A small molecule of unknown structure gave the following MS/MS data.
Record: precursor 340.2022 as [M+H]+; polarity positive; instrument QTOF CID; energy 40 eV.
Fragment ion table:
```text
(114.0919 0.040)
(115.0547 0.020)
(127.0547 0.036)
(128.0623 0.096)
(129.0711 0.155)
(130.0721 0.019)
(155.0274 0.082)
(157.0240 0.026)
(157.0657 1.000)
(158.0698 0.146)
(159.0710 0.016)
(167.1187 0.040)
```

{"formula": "C20H25N3O2", "smiles": "CN1C2CCC1CN(C(=O)NC(c1ccccc1)c1ccco1)CC2"}
